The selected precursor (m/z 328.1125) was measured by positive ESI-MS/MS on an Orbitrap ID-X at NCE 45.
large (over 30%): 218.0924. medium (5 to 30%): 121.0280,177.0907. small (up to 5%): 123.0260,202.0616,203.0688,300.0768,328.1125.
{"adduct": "[M+H]+", "formula": "C17H17N3O2S", "smiles": "COc1cc2ncnc(N3CCc4sccc4C3)c2cc1OC"}
